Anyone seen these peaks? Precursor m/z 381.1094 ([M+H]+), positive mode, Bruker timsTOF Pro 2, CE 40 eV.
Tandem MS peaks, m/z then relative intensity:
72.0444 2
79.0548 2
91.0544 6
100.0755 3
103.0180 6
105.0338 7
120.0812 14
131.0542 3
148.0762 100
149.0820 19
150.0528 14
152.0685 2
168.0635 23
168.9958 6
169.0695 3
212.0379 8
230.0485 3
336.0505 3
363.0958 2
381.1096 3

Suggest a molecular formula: C15H19F3N2O4S
Predicted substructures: amide; alcohol; sulfonamide; benzene ring; piperidine; trifluoromethyl
Inferred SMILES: CN(C)C(=O)c1cccc(S(=O)(=O)N2CCC(O)(C(F)(F)F)CC2)c1
Name: 3-{[4-hydroxy-4-(trifluoromethyl)piperidin-1-yl]sulfonyl}-N,N-dimethylbenzamide
